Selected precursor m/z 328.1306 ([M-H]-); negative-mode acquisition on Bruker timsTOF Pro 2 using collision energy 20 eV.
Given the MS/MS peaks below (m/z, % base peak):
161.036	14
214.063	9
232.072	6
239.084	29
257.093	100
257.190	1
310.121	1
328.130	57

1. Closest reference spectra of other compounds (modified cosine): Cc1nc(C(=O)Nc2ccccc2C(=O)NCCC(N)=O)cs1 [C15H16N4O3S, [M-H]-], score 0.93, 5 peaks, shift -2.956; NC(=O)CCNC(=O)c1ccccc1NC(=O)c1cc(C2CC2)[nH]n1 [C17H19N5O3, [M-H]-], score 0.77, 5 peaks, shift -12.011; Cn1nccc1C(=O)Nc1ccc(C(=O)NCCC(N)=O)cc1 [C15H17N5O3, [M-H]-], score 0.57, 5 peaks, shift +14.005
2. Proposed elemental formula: C17H19N3O4
3. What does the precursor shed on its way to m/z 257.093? C3H5NO
4. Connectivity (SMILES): CCc1ccc(C(=O)Nc2ccccc2C(=O)NCCC(N)=O)o1
5. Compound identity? N-{2-[(2-carbamoylethyl)carbamoyl]phenyl}-5-ethylfuran-2-carboxamide
